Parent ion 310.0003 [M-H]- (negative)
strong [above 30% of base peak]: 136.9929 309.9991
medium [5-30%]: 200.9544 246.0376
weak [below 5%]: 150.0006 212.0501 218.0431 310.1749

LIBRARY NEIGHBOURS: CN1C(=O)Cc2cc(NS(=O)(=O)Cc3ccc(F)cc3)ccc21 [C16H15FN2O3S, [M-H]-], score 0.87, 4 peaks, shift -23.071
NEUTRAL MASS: 311.0086
CANDIDATE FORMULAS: C8H11ClN3O6P (+0.6 ppm), C6H13ClF2N3O3PS (+1.3 ppm), C13H10FNO3S2 (-3.3 ppm), C9H7ClN7O2P (-3.7 ppm), C11H4F3N5OS (-4.1 ppm); 38 CHNOPSFCl formulas within 5 ppm
FORMULA: C13H10FNO3S2
NAME: 1-(3-fluorobenzyl)-1H-thieno[3,2-c][1,2]thiazin-4(3H)-one 2,2-dioxide
SMILES: O=C1CS(=O)(=O)N(Cc2cccc(F)c2)c2ccsc21
INSTRUMENT: Orbitrap ID-X
COLLISION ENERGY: 20% (normalized)
